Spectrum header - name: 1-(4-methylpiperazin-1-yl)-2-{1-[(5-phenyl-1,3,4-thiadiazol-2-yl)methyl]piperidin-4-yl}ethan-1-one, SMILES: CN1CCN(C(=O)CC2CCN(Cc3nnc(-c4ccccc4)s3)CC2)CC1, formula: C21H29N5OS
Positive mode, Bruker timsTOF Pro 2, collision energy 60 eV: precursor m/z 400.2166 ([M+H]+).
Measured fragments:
81.0700  9 C6H9+
83.0494  8 C5H7O+
84.0685  5 C4H8N2+
96.0812  100 C6H10N+
98.0842  15 C5H10N2+
99.0919  25 C5H11N2+
101.1075  35 C5H13N2+
110.0968  27 C7H12N+
113.1076  5 C6H13N2+
127.0873  52 C6H11N2O+
138.0915  7 C8H12NO+
140.1073  68 C8H14NO+
195.1498  64 C11H19N2O+
207.1494  8 C12H19N2O+
209.1658  41 C12H21N2O+
238.1919  5 C13H24N3O+
CCS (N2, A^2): 203.1
